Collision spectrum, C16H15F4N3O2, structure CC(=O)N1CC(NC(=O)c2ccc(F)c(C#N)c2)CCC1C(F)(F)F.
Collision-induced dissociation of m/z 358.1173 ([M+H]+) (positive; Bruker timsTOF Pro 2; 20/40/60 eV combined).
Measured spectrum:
above 30% of base peak: m/z 316.108 [C14H14F4N3O+] 152.069 [C6H9F3N+]
5-30%: m/z 358.118 [C16H16F4N3O2+] 148.020
below 5%: m/z 148.032 132.063 [C6H8F2N+] 124.038 [C4H5F3N+] 120.025 [C4H4F2NO+] 105.051 [C5H7F2+] 100.019 [C4H3FNO+] 98.023
